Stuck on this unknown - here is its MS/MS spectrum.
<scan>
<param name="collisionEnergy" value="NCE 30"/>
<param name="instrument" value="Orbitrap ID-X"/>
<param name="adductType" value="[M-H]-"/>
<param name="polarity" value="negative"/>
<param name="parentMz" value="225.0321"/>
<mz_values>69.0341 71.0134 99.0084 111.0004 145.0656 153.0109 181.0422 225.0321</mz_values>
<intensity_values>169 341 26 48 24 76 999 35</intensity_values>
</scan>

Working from [M-H]-: M = 225.0321 + 1.0073 = 226.0394 Da.
Elemental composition C11H11ClO3 (-1.3 ppm, RDBE 6), picked from 9 formulas within 5 ppm.
Product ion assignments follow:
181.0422 C10H10ClO-, loss of carbon dioxide (CO2)
153.0109 C8H6ClO-, loss of C3H4O2
111.0004 C6H4Cl-, loss of C5H6O3
71.0134 C3H3O2-, loss of C8H7ClO
69.0341 C4H5O-, loss of C7H5ClO2
Cleavage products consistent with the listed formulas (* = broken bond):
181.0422 *C1CC(O)(c2cccc(Cl)c2)C1
111.0004 *c1cccc(Cl)c1
69.0341 *C1CC(*)(O)C1
Structure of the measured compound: 3-(3-chlorophenyl)-3-hydroxycyclobutane-1-carboxylic acid, C11H11ClO3, O=C(O)C1CC(O)(c2cccc(Cl)c2)C1.
